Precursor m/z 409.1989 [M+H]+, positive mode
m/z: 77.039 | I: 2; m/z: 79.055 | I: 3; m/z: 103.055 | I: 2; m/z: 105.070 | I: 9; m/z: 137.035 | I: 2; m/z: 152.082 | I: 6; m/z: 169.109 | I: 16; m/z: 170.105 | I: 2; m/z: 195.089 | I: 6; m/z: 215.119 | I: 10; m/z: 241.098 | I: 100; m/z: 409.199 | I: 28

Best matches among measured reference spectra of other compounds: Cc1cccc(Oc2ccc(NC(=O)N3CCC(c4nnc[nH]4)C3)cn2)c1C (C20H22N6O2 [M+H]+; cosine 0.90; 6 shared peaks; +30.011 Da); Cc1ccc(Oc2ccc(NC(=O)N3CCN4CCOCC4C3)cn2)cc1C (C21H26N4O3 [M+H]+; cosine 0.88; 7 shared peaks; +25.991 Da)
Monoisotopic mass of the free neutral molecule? 408.1910
Give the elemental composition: C21H24N6O3
Predicted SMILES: Cc1ccc(Oc2ccc(NC(=O)N3CCC(c4nc(=O)[nH][nH]4)CC3)cn2)cc1C
MS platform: Bruker timsTOF Pro 2
Which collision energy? 20/40/60 eV combined
Collision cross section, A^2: 198.4
